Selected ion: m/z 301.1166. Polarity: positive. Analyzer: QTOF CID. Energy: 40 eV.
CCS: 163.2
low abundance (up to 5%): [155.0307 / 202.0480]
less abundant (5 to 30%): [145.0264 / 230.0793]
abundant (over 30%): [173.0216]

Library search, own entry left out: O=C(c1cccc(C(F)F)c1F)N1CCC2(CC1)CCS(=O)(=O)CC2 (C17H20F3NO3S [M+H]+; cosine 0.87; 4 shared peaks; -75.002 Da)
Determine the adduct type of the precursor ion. [M+H]+
Which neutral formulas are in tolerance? C10H25N2O2PS2 (-0.6 ppm), C14H15F3N2O2 (+2.5 ppm), C11H17ClN6O2 (-2.8 ppm), C19H18ClF (+4.1 ppm), C10H22FN2O3PS (+6.8 ppm); 41 CHNOPSFCl formulas within 10 ppm
Best-fit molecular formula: C14H15F3N2O2
Label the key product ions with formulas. 230.0793 C11H11F3NO+, 173.0216 C8H4F3O+, 145.0264 C7H4F3+
Which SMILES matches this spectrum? CC1C(=O)NCCCN1C(=O)c1cccc(C(F)F)c1F
Chemical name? 4-[3-(difluoromethyl)-2-fluorobenzoyl]-3-methyl-1,4-diazepan-2-one
